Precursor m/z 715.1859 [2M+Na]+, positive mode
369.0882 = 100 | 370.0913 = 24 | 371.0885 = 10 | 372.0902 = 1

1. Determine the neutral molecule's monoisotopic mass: 346.0987
2. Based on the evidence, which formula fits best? C17H18N2O4S
3. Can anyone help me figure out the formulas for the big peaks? 369.0882 C17H18N2NaO4S+
4. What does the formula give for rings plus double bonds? 10
5. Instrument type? Bruker timsTOF Pro 2
6. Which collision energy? 20/40/60 eV combined
7. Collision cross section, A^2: 244.2
